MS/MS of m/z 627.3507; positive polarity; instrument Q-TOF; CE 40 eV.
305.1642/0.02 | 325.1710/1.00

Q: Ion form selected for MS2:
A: [2M+Na]+
Q: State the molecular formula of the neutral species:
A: C15H24F2N2O2
